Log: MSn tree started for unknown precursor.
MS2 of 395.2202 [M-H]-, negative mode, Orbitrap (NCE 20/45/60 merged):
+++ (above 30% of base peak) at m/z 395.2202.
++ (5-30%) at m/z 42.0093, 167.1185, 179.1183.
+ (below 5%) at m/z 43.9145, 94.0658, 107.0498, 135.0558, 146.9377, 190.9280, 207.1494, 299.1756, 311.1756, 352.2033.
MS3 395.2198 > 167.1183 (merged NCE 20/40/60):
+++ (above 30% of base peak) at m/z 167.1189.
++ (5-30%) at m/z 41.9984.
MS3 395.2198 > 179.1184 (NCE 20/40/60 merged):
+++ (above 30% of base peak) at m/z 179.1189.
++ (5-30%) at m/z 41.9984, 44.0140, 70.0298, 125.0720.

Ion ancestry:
C21H27N6O2- -(C12H12N4O)-> C9H15N2O-
C21H27N6O2- -(C11H12N4O)-> C10H15N2O-
1. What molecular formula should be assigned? C21H28N6O2
2. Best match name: N-[1-(3-phenylpropanoyl)piperidin-4-yl]-5H,6H,7H,8H,9H-[1,2,3,4]tetrazolo[1,5-a]azepine-7-carboxamide
3. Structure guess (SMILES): C1CC(NC(=O)C2CCc3nnnn3CC2)CCN1C(=O)CCc1ccccc1
